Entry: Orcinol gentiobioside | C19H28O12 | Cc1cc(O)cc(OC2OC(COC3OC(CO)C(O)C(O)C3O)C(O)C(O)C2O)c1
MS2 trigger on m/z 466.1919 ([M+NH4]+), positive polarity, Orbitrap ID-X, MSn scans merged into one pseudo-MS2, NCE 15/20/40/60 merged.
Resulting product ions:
69.0335:11[C4H5O+] 77.0384:13[C6H5+] 79.0541:19[C6H7+] 82.0412:12[C5H6O+] 85.0283:44[C4H5O2+] 97.0284:10[C5H5O2+] 107.0491:25[C7H7O+] 110.0361:59[C6H6O2+] 125.0596:100[C7H9O2+] 145.0492:36[C6H9O4+] 163.0598:18[C6H11O5+] 251.0912:9[C13H15O5+]
